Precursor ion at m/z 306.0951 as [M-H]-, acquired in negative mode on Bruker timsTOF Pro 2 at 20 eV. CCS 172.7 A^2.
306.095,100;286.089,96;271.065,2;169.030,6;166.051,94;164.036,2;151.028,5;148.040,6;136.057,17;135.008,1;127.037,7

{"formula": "C16H15F2NO3", "fragments": "286.089 C16H13FNO3-, 166.051 C8H8NO3-, 151.028 C7H5NO3-, 148.040 C8H6NO2-, 136.057 C8H7FN-, 127.037 C7H5F2-", "smiles": "COc1ccc(C(=O)NCCc2c(F)cccc2F)c(O)c1", "name": "N-[2-(2,6-difluorophenyl)ethyl]-2-hydroxy-4-methoxybenzamide"}
